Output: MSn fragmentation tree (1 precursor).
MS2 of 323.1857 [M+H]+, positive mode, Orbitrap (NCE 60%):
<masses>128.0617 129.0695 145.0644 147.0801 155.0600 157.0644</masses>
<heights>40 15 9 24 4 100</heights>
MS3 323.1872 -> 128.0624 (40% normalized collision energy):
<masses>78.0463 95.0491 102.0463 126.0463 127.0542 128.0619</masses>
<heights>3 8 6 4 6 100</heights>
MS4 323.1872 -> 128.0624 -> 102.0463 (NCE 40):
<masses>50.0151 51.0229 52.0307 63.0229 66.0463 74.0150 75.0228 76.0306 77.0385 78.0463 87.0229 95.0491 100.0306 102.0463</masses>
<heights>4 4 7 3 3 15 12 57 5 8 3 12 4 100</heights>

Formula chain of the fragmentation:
C19H23N4O+ -(C9H15N4O)-> C10H8+ -(C2H2)-> C8H6+
Formula: C19H22N4O
Smiles: Cn1cnnc1C1CCN(C(=O)c2ccc3c(c2)CCC=C3)CC1
